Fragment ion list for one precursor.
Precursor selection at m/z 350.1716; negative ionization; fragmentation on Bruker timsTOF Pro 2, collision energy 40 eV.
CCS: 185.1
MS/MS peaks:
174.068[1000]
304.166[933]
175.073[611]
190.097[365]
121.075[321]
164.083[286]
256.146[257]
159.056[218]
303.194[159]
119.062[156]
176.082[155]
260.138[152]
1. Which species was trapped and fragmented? [M+HCOO]-
2. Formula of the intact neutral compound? C16H23N3O3
3. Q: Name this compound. 1-(cyclopropylmethyl)-N-[(1R,3R)-3-hydroxy-7-oxaspiro[3.5]nonan-1-yl]-1H-pyrazole-4-carboxamide
4. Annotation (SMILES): O=C(NC1CC(O)C12CCOCC2)c1cnn(CC2CC2)c1
